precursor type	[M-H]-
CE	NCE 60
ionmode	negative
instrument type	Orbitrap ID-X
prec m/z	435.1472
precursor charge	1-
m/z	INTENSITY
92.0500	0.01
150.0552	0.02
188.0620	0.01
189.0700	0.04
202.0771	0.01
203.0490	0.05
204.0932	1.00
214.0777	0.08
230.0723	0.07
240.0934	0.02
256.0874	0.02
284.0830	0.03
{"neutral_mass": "436.1547", "formula": "C23H21FN4O4", "groups": "ester, amide, lactam, methoxy, benzene ring, pyrazole, aryl fluoride", "smiles": "CCc1c(-c2ccc(F)cc2)nn2c1NC(=O)C2CC(=O)Nc1ccccc1C(=O)OC"}
